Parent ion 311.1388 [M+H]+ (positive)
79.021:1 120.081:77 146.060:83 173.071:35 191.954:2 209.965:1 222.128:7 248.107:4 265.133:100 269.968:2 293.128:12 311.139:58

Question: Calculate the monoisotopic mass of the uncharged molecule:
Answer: 310.1317
Question: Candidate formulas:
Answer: C10H19F5N2O3 (-0.2 ppm), C18H18N2O3 (-0.7 ppm), C6H18F4N8S (+1.3 ppm), C13H18F4N2O2 (+3.5 ppm), C13H27ClN2S2 (+3.6 ppm); 21 CHNOPSFCl formulas within 5 ppm
Question: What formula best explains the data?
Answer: C18H18N2O3
Question: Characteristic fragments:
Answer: 120.081 = phenylalanine immonium
Question: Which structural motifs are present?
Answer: carboxylic acid; urea; benzene ring
Question: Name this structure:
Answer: N-(2,3-dihydro-1H-indol-1-ylcarbonyl)-L-phenylalanine
Question: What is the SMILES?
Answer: O=C(O)C(Cc1ccccc1)NC(=O)N1CCc2ccccc21
Question: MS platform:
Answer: Orbitrap ID-X
Question: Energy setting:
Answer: 15% (normalized)
